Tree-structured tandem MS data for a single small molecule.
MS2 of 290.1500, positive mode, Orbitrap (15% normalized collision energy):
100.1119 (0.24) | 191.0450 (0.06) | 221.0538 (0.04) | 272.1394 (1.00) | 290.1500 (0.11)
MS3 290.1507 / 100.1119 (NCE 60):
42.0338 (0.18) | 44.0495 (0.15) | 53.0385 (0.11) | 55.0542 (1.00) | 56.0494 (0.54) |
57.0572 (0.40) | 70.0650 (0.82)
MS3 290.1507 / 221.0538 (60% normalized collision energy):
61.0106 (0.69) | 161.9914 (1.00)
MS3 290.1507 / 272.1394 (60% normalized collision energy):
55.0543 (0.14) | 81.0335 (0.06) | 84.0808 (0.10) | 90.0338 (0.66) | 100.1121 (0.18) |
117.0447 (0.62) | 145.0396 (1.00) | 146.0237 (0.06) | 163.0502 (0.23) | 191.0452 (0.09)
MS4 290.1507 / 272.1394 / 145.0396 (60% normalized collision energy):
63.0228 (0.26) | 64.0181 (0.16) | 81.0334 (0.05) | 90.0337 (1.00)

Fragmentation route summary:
C15H20N3O3+, minus C9H6N2O3 gives C6H14N+
C15H20N3O3+, minus H2O gives C15H18N3O2+, minus C7H13NO gives C8H5N2O+
1. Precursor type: [M+H]+
2. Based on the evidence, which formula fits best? C15H19N3O3
3. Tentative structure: CCN(CC(C)(C)O)C(=O)c1n[nH]c(=O)c2ccccc12
